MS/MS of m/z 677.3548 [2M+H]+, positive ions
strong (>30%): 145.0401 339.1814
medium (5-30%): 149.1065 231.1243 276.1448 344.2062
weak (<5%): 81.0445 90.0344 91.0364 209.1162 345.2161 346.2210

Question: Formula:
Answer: C19H22N4O2
Question: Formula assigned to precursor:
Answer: C38H45N8O4+
Question: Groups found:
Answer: amide, benzene ring, piperazine, imidazole
Question: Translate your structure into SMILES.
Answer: C(C(=O)N1CCN(C(=O)c2ccc3[nH]cnc3c2)CC1)C1C=CCC1
Question: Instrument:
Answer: Bruker timsTOF Pro 2
Question: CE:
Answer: stepped 20/40/60 eV
Question: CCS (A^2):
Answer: 260.8
